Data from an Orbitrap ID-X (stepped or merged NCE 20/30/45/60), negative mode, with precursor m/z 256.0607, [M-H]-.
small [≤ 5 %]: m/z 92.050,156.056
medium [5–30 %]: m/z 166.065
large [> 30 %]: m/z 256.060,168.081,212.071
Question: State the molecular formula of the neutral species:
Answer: C14H11NO4
Question: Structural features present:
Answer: carboxylic acid; aniline nitrogen; benzene ring
Question: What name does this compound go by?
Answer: 4,4'-Iminodibenzoic acid
Question: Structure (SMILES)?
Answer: O=C(O)c1ccc(Nc2ccc(C(=O)O)cc2)cc1
